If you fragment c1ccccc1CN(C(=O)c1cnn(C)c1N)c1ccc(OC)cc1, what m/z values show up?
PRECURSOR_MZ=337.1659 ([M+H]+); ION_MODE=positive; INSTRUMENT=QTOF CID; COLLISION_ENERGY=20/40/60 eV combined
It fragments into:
| m/z | rel. int. | ion |
|---|---|---|
| 81.045 | 2 | C4H5N2+ |
| 82.029 | 4 |  |
| 91.054 | 27 | C7H7+ |
| 97.064 | 5 |  |
| 108.045 | 21 |  |
| 123.068 | 21 | C5H7N4+ |
| 124.051 | 37 | C5H6N3O+ |
| 188.082 | 2 |  |
| 215.067 | 3 | C11H9N3O2+ |
| 230.082 | 3 | C11H10N4O2+ |
| 231.088 | 9 | C11H11N4O2+ |
| 245.104 | 12 | C12H13N4O2+ |
| 246.111 | 14 | C12H14N4O2+ |
| 337.166 | 100 | C19H21N4O2+ |
